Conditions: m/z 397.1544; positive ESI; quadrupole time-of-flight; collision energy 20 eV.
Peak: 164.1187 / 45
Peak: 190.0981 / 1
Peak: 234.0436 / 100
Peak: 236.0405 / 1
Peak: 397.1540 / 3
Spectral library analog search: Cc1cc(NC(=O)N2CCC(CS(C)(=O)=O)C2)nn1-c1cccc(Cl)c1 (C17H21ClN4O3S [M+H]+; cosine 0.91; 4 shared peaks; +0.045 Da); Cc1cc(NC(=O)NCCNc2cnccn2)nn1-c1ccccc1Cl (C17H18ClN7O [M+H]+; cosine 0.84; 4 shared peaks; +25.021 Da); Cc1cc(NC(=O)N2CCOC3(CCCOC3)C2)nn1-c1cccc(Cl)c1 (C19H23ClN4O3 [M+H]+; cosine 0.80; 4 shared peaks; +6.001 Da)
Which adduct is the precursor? [M+H]+
Which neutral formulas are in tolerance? C20H21ClN6O (+1.5 ppm), C15H26F2N4O2S2 (+1.5 ppm), C19H25ClN2O5 (+4.9 ppm), C13H28Cl2F2N4O3 (-8.9 ppm); 138 CHNOPSFCl formulas within 10 ppm
What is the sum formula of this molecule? C20H21ClN6O
Interpreted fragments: 234.0436 C11H9ClN3O+; 164.1187 C9H14N3+
Unsaturation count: 13
Substructures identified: urea, benzene ring, piperidine, pyrazole, pyrimidine, aryl chloride
What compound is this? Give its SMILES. Cc1cc(NC(=O)N2CCC(c3ccncn3)CC2)nn1-c1ccc(Cl)cc1
